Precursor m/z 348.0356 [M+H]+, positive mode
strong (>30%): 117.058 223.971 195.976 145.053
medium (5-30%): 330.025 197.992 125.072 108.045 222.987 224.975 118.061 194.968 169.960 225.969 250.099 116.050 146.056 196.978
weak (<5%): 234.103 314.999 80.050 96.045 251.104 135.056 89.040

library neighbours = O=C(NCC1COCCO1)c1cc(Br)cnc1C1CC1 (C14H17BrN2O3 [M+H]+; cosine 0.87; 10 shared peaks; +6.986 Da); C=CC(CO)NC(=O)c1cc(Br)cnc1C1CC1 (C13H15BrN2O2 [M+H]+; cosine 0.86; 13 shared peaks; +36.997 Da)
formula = C15H14BrN3O2
fragments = 223.971 C9H7BrNO+; 195.976 C8H7BrN+; 117.058 C8H7N+
smiles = Cc1ccc(O)c(NC(=O)c2cc(Br)cnc2C2CC2)n1
instrument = Bruker timsTOF Pro 2
collision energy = 40 eV
